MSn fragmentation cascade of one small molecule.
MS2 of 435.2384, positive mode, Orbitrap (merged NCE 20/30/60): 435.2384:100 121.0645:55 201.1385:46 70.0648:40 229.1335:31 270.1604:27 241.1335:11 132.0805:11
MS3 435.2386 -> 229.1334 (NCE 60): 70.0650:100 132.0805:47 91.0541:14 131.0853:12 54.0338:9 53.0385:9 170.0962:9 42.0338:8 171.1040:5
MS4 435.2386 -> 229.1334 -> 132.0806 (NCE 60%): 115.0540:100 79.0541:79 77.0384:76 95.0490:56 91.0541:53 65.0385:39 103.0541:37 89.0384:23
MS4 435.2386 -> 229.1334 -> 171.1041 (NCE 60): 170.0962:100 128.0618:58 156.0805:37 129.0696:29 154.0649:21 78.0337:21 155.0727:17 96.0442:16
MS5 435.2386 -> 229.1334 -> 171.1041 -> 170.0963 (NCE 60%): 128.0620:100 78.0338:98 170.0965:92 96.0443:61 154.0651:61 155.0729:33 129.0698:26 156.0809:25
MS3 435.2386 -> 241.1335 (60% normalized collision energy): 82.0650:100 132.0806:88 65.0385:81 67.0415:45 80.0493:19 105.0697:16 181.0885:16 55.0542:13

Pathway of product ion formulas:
C25H31N4O3+ -(C11H14N2O2)-> C14H17N2O+ -(C5H7NO)-> C9H10N+
C25H31N4O3+ -(C11H14N2O2)-> C14H17N2O+ -(C2H4NO)-> C12H13N+ -(H)-> C12H12N+
C25H31N4O3+ -(C10H14N2O2)-> C15H17N2O+
1. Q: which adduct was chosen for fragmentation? [M+H]+
2. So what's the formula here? C25H30N4O3
3. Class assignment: Organic acids and derivatives / Carboxylic acids and derivatives
4. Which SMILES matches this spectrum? COc1cccc(CNC(=O)CN2CCC3(CC2)N=C(c2ccc(C)c(C)c2)C(=O)N3)c1
